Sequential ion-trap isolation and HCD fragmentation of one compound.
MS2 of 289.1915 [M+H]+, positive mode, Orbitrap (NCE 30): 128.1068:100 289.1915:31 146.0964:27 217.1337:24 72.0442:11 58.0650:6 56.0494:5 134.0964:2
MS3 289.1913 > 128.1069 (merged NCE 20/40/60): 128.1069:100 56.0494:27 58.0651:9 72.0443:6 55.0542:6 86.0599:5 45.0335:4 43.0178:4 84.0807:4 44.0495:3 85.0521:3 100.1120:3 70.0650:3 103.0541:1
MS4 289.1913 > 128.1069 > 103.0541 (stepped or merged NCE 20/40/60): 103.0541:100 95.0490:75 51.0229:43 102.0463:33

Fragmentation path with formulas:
C17H25N2O2+ -(C10H11NO)-> C7H14NO+
Top-ranked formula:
C17H24N2O2
Connectivity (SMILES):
CC1(C)COCCN1CC(=O)Nc1ccc2c(c1)CCC2
